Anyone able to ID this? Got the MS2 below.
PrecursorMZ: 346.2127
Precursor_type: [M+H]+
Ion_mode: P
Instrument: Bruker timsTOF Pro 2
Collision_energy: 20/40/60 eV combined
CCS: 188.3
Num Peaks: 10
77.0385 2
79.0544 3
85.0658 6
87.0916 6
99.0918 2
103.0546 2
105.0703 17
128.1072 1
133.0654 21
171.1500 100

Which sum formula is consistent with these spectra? C19H27N3O3
Can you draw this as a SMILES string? C1COc2ccccc2C1NC(=O)N1CCN(CC2CCCO2)CC1
Structure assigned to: N-(3,4-dihydro-2H-1-benzopyran-4-yl)-4-[(oxolan-2-yl)methyl]piperazine-1-carboxamide
